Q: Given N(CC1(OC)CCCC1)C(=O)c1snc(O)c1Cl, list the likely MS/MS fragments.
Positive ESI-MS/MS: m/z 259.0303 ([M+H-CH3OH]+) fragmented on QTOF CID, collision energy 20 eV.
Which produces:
strong (>30%): 81.0699 [C6H9+] 161.9418 [C4HClNO2S+] 178.9677 [C4H4ClN2O2S+] 190.9677 [C5H4ClN2O2S+] 259.0308 [C10H12ClN2O2S+]
medium (5-30%): 79.0540 [C6H7+]
